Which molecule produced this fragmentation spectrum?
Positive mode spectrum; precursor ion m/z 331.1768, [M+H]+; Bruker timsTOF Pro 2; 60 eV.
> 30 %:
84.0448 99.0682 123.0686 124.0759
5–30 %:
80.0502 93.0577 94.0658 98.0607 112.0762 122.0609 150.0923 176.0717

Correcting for [M+H]+, the parent compound comes out at 331.1768 - 1.0073 = 330.1695 Da.
41 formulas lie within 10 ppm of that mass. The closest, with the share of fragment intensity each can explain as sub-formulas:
C17H22N4O3 +1.0 ppm, 100%
C10H22N10OS -1.1 ppm, 100%
C14H23FN4O4 -2.5 ppm, 100%
Fragment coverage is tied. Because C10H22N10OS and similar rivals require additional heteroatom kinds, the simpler C17H22N4O3 is chosen (+1.0 ppm; RDBE 9).
Assign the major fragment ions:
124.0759 C7H10NO+, loss of C10H13N3O2
122.0609 C7H8NO+, loss of C10H15N3O2
112.0762 C6H10NO+, loss of C11H13N3O2
98.0607 C5H8NO+, loss of C12H15N3O2
84.0448 C4H6NO+, loss of C13H17N3O2
Putative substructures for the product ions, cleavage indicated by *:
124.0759 *Cc1cc(OC)ccn1
122.0609 *Cc1cc(OC)ccn1
112.0762 *CN1CCOC(C)C1*
98.0607 *C1C(C)OCCN1*
Annotated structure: (2R,3S)-3-(3-cyclopropyl-1,2,4-oxadiazol-5-yl)-4-[(4-methoxypyridin-2-yl)methyl]-2-methylmorpholine (C17H22N4O3), c1cnc(CN2CCOC(C)C2c2nc(C3CC3)no2)cc1OC
